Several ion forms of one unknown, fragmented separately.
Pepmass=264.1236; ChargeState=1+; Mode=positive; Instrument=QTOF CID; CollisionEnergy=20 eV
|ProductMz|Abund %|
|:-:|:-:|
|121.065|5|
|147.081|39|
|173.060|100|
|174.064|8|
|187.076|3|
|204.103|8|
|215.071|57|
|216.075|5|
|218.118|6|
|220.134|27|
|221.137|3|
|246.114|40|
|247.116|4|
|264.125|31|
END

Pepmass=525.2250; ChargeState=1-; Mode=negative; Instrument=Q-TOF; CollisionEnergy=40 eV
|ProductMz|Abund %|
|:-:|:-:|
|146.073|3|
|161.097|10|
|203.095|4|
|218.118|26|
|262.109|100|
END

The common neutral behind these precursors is 263.1163 from 264.1236 as [M+H]+; 263.1161 from 525.2250 as [2M-H]-.
Question: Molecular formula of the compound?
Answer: C14H17NO4
Question: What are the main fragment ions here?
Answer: from the [M+H]+ precursor, 246.114 C14H16NO3+, 220.134 C13H18NO2+, 215.071 C13H11O3+, 173.060 C11H9O2+, 147.081 C10H11O+
Question: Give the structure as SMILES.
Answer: COc1ccc(C2C(C(=O)O)CCC(=O)N2C)cc1
